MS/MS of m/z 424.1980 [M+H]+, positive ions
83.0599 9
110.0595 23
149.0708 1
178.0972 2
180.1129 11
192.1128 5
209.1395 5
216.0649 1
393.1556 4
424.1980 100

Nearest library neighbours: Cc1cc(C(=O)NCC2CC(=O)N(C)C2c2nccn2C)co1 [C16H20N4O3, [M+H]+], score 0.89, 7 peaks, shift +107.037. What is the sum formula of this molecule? C22H25N5O4. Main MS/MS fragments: 393.1556 C21H21N4O4+; 209.1395 C10H17N4O+; 192.1128 C10H14N3O+; 180.1129 C9H14N3O+; 110.0595 C6H8NO+; 83.0599 C4H7N2+. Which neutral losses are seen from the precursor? CH5N (methylamine) to 393.1556. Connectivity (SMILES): CN1C(=O)CC(CNC(=O)CCCN2C(=O)c3ccccc3C2=O)C1c1nccn1C. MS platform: Orbitrap ID-X. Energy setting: NCE 20.
